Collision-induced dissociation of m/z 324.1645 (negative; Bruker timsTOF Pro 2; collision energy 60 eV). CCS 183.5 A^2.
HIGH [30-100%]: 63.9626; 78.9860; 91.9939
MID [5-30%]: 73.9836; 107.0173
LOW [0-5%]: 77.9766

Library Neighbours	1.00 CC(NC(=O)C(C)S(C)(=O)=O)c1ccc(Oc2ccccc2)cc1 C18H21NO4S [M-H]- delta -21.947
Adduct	[M-H]-
Formula	C17H27NO3S
Precursor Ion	C17H26NO3S-
Fragments	107.0173 C3H7O2S-, 91.9939 C2H4O2S-, 78.9860 CH3O2S-, 73.9836 C2H2OS-, 63.9626 O2S-
Smiles	CC(C)c1ccc(C(NC(=O)C(C)S(C)(=O)=O)C(C)C)cc1
